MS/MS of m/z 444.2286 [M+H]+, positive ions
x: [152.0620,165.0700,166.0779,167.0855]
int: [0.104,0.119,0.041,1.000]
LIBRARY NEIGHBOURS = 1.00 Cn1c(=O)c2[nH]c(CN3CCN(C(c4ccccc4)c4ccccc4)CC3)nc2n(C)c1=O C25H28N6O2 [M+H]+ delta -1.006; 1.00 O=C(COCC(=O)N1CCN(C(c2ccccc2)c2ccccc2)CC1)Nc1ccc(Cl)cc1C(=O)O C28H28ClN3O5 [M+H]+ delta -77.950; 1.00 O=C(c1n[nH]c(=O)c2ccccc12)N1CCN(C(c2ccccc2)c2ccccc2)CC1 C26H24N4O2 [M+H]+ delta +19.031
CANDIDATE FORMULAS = C27H29N3O3 (+1.0 ppm), C19H39ClFN3OS2 (+1.4 ppm), C16H32ClF2N7O3 (-2.3 ppm), C23H33F3NO2P (+2.8 ppm); 62 CHNOPSFCl formulas within 5 ppm
FORMULA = C27H29N3O3
FRAGMENTS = 167.0855 C13H11+; 166.0779 C13H10+; 165.0700 C13H9+
SMILES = c1cc(OCC)ccc1N1CC(CNC(=O)NC(c2ccccc2)c2ccccc2)CC1=O
INSTRUMENT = Orbitrap ID-X
COLLISION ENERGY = merged NCE 15/20/60
